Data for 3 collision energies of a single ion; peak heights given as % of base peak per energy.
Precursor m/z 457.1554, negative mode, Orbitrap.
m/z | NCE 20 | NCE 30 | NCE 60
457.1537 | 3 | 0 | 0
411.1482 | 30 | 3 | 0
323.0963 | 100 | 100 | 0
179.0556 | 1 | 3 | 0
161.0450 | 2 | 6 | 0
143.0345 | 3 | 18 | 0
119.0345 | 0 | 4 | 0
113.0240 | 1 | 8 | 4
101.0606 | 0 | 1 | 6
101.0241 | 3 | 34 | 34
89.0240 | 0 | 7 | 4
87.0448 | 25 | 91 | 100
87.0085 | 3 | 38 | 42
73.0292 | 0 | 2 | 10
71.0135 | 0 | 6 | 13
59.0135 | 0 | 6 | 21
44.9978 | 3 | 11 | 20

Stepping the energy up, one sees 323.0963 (C12H19O10-) lose its lead to 87.0448 (C4H7O2-).
ADDUCT: [M+HCOO]-
FRAGMENTS: 411.1482 C16H27O12-, 323.0963 C12H19O10-, 143.0345 C6H7O4-, 101.0241 C4H5O3-, 87.0448 C4H7O2-, 87.0085 C3H3O3-, 73.0292 C3H5O2-, 71.0135 C3H3O2-
FORMULA: C16H28O12
SMILES: CC(C)C(=O)OCC1OC(OC2OC(CO)C(O)C(O)C2O)C(O)C(O)C1O
